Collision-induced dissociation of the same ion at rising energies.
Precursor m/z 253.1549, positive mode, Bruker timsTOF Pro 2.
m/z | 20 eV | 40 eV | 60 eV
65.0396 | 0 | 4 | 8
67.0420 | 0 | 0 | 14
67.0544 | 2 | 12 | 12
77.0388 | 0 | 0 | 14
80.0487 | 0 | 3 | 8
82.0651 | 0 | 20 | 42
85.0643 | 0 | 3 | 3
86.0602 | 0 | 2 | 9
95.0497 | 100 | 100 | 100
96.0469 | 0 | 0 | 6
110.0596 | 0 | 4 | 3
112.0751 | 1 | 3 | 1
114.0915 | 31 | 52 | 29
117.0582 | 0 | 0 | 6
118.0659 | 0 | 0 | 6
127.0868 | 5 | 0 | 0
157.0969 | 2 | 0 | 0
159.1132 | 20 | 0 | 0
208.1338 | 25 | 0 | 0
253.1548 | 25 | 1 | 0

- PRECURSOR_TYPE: [M+H]+
- Dominant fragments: 208.1338 C12H18NO2+, 159.1132 C7H15N2O2+, 114.0915 C6H12NO+, 95.0497 C6H7O+, 82.0651 C5H8N+, 77.0388 C6H5+, 67.0544 C5H7+, 67.0420 C4H5N+
- Anyone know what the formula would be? C13H20N2O3
- SMILES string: C(OC)C1(C(N)=O)CCCN1Cc1occc1C
